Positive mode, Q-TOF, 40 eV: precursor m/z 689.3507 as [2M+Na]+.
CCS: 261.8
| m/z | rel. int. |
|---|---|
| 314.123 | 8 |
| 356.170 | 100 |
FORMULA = C16H23N5O3
SMILES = Cc1nn(C)c(C)c1-c1cc(C(=O)NCCC(=O)OC(C)C)[nH]n1
NAME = propan-2-yl 3-({1',3',5'-trimethyl-1H,1'H-[3,4'-bipyrazol]-5-yl}formamido)propanoate
